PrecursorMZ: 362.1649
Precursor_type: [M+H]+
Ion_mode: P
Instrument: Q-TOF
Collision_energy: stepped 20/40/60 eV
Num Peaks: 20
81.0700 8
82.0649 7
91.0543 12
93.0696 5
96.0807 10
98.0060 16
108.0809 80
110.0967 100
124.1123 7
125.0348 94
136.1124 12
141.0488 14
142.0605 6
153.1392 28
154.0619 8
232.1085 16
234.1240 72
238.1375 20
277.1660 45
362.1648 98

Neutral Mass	361.1572
Precursor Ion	C17H24N5O2S+
Fragments	277.1660 C14H21N4O2+, 238.1375 C12H20N3S+, 234.1240 C12H16N3O2+, 153.1392 C9H17N2+, 125.0348 C5H5N2O2+, 110.0967 C7H12N+, 108.0809 C7H10N+, 98.0060 C4H4NS+
Formula	C17H23N5O2S
Rdbe	9
Groups	amide, phenol, tertiary amine, piperidine, pyrazole, thiazole
Smiles	Cc1n[nH]c(C(=O)N2CCC3(CC2)CC3N(C)Cc2nccs2)c1O
Name	3-methyl-5-(1-{methyl[(1,3-thiazol-2-yl)methyl]amino}-6-azaspiro[2.5]octane-6-carbonyl)-1H-pyrazol-4-ol
